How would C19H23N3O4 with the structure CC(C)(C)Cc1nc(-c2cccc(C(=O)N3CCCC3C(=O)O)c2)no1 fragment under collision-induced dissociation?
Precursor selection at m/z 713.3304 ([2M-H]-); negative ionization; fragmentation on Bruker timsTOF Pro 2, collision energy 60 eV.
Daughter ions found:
- Large (over 30%): 139.088,187.088,212.083,214.098,312.172,356.161
- Medium (5 to 30%): 258.088
- Small (up to 5%): 269.165
Ion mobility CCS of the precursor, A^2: 254.5
